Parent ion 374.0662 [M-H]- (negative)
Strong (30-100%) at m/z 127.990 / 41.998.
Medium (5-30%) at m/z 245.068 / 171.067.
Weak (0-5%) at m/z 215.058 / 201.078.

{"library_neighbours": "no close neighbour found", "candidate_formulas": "C16H14ClN5O4 (+0.1 ppm), C15H14FN7S2 (-0.4 ppm), C10H19Cl2F4N3O3 (-1.3 ppm), C12H12F3N7O2S (+2.5 ppm); 71 CHNOPSFCl formulas within 5 ppm", "formula": "C16H14ClN5O4", "precursor_ion": "C16H13ClN5O4-", "fragments": "245.068 C11H9N4O3-; 127.990 C5H3ClNO-; 41.998 CNO-", "diagnostic_ions": "41.998 = cyanate", "rdbe": "12", "smiles": "Cn1c(=O)[nH]c(=O)c2cc(C(=O)NCCOc3ncccc3Cl)cnc21", "instrument": "Orbitrap ID-X", "collision_energy": "NCE 60%"}
